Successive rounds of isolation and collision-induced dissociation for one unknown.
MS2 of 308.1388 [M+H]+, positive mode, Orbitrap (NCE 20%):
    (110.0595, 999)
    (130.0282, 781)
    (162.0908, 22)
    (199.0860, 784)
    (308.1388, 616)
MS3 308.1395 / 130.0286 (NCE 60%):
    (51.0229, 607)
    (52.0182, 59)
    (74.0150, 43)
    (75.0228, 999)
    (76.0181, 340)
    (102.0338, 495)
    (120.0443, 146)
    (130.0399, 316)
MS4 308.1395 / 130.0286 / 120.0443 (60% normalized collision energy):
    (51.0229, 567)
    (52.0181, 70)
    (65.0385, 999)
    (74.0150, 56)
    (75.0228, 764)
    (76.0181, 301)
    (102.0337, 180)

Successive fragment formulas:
C18H18N3O2+, minus C10H14N2O gives C8H4NO+
{"formula": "C18H17N3O2", "smiles": "Cc1cccc(OC2CCN(C(=O)c3ccc(C#N)cc3)C2)n1"}
